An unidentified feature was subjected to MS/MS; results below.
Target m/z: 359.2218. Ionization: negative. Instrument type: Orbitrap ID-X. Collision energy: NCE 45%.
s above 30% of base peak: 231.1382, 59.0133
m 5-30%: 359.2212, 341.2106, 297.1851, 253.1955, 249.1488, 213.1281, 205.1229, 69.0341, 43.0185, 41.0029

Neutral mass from [M-H]-: 359.2218 + 1.0073 = 360.2291 Da.
5 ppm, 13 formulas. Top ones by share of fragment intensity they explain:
C12H30F2N6O4 -1.6 ppm, 82%
C22H32O4 -2.7 ppm, 100%
C18H28N6O2 +4.7 ppm, 75%
Best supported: C22H32O4, mass error -2.7 ppm, RDBE 7.
Product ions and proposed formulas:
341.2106 C22H29O3-, loss of water (H2O)
253.1955 C19H25-, loss of C3H6O4
249.1488 C15H21O3-, loss of C7H10O
231.1382 C15H19O2-, loss of C7H12O2
205.1229 C13H17O2-, loss of C9H14O2
69.0341 C4H5O-, loss of C18H26O3
59.0133 C2H3O2-, loss of C20H28O2; acetate or sugar cross-ring ion
43.0185 C2H3O-, loss of C20H28O3
41.0029 C2HO-, loss of C20H30O3
Fragment-to-structure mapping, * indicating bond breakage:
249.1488 *C=CC1C(O)CC2CC(=CCCCC(=O)O)CC21
69.0341 *CCCC(*)=O
59.0133 *CC(=O)O
Predicted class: Lipids and lipid-like molecules > Fatty Acyls > Eicosanoids
Pretty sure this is Iloprost, C22H32O4, SMILES CC#CCC(C)C(O)C=CC1C(O)CC2CC(=CCCCC(=O)O)CC21.
